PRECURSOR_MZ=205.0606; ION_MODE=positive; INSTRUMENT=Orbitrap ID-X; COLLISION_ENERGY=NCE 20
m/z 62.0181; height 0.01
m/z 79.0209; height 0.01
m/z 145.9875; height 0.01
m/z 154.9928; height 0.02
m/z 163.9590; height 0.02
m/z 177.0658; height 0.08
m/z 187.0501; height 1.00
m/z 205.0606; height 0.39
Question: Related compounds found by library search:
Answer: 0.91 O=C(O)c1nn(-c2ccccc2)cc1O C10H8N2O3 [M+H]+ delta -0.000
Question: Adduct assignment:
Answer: [M+H]+
Question: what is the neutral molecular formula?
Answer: C10H8N2O3
Question: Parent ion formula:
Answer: C10H9N2O3+
Question: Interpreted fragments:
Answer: 187.0501 C10H7N2O2+, 177.0658 C9H9N2O2+
Question: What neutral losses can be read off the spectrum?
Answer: H2O (water) to 187.0501; CO (carbon monoxide) to 177.0658
Question: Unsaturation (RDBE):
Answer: 8
Question: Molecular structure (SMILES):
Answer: O=C(O)c1cccc(-n2cc[nH]c2=O)c1
